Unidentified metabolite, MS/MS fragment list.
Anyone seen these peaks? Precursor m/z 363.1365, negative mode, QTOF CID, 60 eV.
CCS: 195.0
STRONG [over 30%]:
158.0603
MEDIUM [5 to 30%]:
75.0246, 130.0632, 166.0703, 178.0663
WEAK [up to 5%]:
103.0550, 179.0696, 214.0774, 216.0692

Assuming [M-H]-, subtracting the adduct gives 363.1365 + 1.0073 = 364.1438 Da for the neutral.
Mass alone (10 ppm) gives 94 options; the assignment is C18H21FN2O5, error +0.9 ppm, RDBE 9.
So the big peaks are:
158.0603 C10H8NO-, loss of C8H12FNO4
130.0632 C6H10O3-, loss of C12H10FN2O2
Structural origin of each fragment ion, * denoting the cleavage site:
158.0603 *c1ccc(N2CCCC2=O)cc1*
The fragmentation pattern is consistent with O=C(O)CN(C(=O)c1cc(N2CCCC2=O)ccc1F)C1CCOCC1, formula C18H21FN2O5.
